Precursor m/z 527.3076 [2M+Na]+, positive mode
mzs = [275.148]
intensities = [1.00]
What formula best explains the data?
C12H20N4O2
Identify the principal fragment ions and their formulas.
275.148 C12H20N4NaO2+
Which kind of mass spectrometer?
Bruker timsTOF Pro 2
Which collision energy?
20 eV
CCS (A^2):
224.8
